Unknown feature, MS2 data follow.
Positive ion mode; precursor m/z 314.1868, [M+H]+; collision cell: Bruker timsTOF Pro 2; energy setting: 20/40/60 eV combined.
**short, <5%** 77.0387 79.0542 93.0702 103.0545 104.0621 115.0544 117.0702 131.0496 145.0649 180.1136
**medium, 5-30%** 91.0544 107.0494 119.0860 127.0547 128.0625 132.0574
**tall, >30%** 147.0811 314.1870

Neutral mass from [M+H]+: 314.1868 - 1.0073 = 313.1795 Da.
Formula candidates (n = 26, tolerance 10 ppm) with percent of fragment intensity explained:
C18H23N3O2 +1.6 ppm, 100%
C15H24FN3O3 -2.1 ppm, 95%
C16H28NO3P -3.7 ppm, 94%
C11H20FN9O +6.5 ppm, 97%
C15H27N3O2S -9.2 ppm, 89%
Tie-break: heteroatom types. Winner C18H23N3O2 (+1.6 ppm, RDBE 9); runner-up C11H20FN9O needs more element kinds.
Sub-formulas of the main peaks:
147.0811 C10H11O+, loss of C8H13N3O
128.0625 C10H8+, loss of C8H16N3O2
119.0860 C9H11+, loss of C9H13N3O2
107.0494 C7H7O+, loss of C11H17N3O; hydroxybenzyl
91.0544 C7H7+, loss of C11H17N3O2; benzyl/tropylium
Fragments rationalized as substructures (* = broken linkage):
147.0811 *CCc1ccc2c(c1)CCO2
So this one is 1-[2-(2,3-dihydro-1-benzofuran-5-yl)ethyl]-4-(5-methyl-1,2,4-oxadiazol-3-yl)piperidine, C18H23N3O2, with SMILES o1nc(C2CCN(CCc3ccc4c(c3)CCO4)CC2)nc1C.
